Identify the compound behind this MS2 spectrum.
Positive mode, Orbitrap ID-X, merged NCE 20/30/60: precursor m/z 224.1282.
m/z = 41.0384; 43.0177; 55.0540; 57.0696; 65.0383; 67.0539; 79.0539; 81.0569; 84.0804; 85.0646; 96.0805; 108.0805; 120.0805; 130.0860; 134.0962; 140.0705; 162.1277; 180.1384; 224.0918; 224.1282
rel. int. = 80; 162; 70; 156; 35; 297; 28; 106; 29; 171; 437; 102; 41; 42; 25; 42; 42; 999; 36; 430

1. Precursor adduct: [M+H]+
2. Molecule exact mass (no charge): 223.1208
3. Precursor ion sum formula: C12H18NO3+
4. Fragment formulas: 180.1384 C11H18NO+, 108.0805 C7H10N+, 96.0805 C6H10N+, 85.0646 C5H9O+, 81.0569 C5H7N+, 67.0539 C5H7+, 57.0696 C4H9+, 43.0177 C2H3O+
5. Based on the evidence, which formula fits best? C12H17NO3
6. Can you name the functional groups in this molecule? carboxylic acid
7. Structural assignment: Cc1cc(C(=O)O)c(C)n1C1CCCOC1
